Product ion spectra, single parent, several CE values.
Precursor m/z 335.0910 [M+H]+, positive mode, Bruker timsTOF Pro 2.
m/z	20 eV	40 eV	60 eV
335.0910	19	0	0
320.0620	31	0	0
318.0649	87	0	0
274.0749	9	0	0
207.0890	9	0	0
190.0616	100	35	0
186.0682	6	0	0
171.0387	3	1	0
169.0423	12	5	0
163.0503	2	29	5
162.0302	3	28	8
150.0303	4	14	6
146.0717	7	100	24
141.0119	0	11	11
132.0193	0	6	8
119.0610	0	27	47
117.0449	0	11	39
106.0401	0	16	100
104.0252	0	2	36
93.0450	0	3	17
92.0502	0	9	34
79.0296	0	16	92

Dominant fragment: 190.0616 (C9H8N3O2+) at low energy, 106.0401 (C5H4N3+) at high energy.
fragments	318.0649 C15H13ClN3O3+, 190.0616 C9H8N3O2+, 169.0423 C9H10ClO+, 163.0503 C8H7N2O2+, 162.0302 C7H4N3O2+, 150.0303 C6H4N3O2+, 146.0717 C8H8N3+, 141.0119 C7H6ClO+
formula	C15H15ClN4O3
smiles	CC(CNC(=O)c1nccnc1C(N)=O)Oc1ccc(Cl)cc1
name	N2-[(2S)-2-(4-chlorophenoxy)propyl]pyrazine-2,3-dicarboxamide
